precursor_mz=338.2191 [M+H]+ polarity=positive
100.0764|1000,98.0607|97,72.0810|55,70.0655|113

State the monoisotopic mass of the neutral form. 337.2114. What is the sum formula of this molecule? C16H27N5O3. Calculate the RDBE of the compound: 6. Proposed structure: CC(C)c1nc(CN2CCN(C(=O)CN3CCOCC3)CC2)no1. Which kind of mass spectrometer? Bruker timsTOF Pro 2. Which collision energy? 60 eV. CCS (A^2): 189.9.
